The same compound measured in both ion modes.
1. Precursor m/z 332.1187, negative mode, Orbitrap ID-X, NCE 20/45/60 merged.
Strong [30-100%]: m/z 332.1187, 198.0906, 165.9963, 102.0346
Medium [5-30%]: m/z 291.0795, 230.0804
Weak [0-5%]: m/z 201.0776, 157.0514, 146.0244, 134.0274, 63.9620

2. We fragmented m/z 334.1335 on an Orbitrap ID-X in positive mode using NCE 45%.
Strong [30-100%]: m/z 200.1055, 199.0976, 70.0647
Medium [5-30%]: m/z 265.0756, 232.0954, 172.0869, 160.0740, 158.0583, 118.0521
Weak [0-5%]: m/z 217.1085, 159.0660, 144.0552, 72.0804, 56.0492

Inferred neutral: 333.1260 from 332.1187 as [M-H]-, 333.1262 from 334.1335 as [M+H]+
Suggest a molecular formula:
C15H19N5O2S
Give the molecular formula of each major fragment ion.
from the [M+H]+ precursor, 200.1055 C11H12N4+; 199.0976 C11H11N4+; 160.0740 C8H8N4+; 158.0583 C8H6N4+; 70.0647 C4H8N+
Resolved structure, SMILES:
C1CCN(S(=O)(=O)c2cccc(-c3nc(NCC=C)n[nH]3)c2)C1
Putative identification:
N-(prop-2-en-1-yl)-5-[3-(pyrrolidine-1-sulfonyl)phenyl]-4H-1,2,4-triazol-3-amine
